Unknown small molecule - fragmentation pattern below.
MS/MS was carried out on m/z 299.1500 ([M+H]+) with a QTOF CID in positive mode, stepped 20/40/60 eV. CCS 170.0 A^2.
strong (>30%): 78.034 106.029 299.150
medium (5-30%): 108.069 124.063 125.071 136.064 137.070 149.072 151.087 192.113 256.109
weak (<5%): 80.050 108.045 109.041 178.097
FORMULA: C16H18N4O2
SMILES: COc1ccc(N2CCN(C(=O)c3ccncc3)CC2)nc1
